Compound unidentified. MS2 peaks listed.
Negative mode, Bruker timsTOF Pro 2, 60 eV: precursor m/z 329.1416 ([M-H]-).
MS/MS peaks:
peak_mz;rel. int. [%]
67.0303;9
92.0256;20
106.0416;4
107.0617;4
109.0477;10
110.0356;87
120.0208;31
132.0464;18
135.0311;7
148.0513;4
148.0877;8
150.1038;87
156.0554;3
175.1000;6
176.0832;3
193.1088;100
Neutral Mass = 330.1492
Precursor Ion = C17H18FN4O2-
Fragments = 193.1088 C9H13N4O-; 150.1038 C8H12N3-; 120.0208 C5H2N3O-; 110.0356 C4H4N3O-; 92.0256 C4H2N3-
Formula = C17H19FN4O2
Smiles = c1(C(N)=O)cn[nH]c1C1CCCCN1C(=O)Cc1ccccc1F
